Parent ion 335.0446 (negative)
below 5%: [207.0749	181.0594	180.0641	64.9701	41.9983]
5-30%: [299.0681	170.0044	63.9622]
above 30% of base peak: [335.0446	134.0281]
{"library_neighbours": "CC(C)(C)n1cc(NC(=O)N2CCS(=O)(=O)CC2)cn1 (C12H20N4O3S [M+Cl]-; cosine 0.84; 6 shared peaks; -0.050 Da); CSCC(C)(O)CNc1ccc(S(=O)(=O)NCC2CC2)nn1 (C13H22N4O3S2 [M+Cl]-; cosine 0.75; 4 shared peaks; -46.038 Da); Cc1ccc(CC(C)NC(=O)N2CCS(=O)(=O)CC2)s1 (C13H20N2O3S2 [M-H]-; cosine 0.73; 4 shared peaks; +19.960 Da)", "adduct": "[M+Cl]-", "neutral_mass": "300.0755", "formula": "C10H15F3N2O3S", "fragments": "299.0681 C10H14F3N2O3S-, 134.0281 C4H8NO2S-, 63.9622 O2S-", "neutral_losses": "ClH (hydrogen chloride) to 299.0681", "smiles": "O=C(NCC1(C(F)(F)F)CC1)N1CCS(=O)(=O)CC1", "instrument": "Orbitrap ID-X, MSn scans merged into one pseudo-MS2", "collision_energy": "stepped or merged NCE 15/20/40/60"}
